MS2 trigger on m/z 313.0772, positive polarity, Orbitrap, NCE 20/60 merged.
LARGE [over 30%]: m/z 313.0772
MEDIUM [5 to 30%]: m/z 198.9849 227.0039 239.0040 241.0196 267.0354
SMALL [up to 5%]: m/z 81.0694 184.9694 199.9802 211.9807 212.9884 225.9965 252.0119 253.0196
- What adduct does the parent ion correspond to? [M+H]+
- Which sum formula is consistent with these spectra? C14H17ClN2O2S
- Please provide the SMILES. c12nc(N3CCCC(CO)C3)sc1c(Cl)ccc2OC
- What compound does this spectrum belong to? [1-(7-chloro-4-methoxy-1,3-benzothiazol-2-yl)piperidin-3-yl]methanol
